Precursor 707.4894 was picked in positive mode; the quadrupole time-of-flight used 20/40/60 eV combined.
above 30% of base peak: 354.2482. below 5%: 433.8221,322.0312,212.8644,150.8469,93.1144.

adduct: [2M+H]+
formula: C17H31N5O3
fragments: 354.2482 C17H32N5O3+
